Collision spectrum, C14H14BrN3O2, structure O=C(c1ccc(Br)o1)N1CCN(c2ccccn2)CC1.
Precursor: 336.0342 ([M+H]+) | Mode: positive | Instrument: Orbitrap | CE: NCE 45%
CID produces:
x=121.0760 y=263, x=147.0917 y=42, x=148.0869 y=36, x=172.9233 y=1000, x=190.0976 y=56, x=215.9656 y=377, x=292.9922 y=37, x=336.0342 y=29
